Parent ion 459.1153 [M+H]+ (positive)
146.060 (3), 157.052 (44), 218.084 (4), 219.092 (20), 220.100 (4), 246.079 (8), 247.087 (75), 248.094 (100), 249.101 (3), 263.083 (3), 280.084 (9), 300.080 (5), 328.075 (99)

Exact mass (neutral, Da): 458.1082. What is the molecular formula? C21H22N4O4S2. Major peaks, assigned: 328.075 C16H14N3O3S+, 247.087 C16H11N2O+, 219.092 C15H11N2+. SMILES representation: O=S(N)(=O)c1ccc(Nc2cc(C(=O)N3CCSCC3)nc3c(OC)cccc23)cc1. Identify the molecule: 4-{[8-METHOXY-2-(THIOMORPHOLINE-4-CARBONYL)QUINOLIN-4-YL]AMINO}BENZENE-1-SULFONAMIDE. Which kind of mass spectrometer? Orbitrap ID-X. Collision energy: NCE 60%.
